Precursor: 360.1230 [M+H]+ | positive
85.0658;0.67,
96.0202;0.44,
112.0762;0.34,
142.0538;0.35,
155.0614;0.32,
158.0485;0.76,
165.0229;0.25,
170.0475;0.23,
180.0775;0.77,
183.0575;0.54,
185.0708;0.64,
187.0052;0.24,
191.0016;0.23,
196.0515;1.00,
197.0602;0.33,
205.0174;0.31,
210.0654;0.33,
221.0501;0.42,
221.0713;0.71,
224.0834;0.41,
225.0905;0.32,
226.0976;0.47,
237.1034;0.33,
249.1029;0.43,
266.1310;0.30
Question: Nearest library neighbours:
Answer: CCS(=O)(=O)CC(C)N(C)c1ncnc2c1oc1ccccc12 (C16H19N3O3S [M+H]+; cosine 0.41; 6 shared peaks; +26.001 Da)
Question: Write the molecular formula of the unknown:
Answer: C17H18ClN5O2
Question: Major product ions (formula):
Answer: 205.0174 C10H6ClN2O+, 180.0775 C8H10N3O2+, 85.0658 C5H9O+
Question: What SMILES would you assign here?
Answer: CCN(C(=O)c1cn(CC2(C)COC2)nn1)c1ccc(C#N)c(Cl)c1
Question: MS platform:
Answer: Bruker timsTOF Pro 2
Question: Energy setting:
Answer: 40 eV
Question: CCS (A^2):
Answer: 181.0
